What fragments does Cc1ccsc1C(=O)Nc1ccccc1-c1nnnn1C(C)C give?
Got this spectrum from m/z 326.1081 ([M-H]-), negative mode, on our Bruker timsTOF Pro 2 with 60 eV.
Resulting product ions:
-----
• 70.996;4
• 96.004;10 <C5H4S->
• 97.012;41 <C5H5S->
• 97.087;2
• 102.036;3 <C7H4N->
• 115.031;2
• 117.046;9
• 131.049;100
• 132.056;77
• 133.042;2
• 143.025;6
• 158.037;28
• 158.073;16 <C9H8N3->
• 184.019;5
• 194.063;2
-----
Ion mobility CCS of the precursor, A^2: 173.1
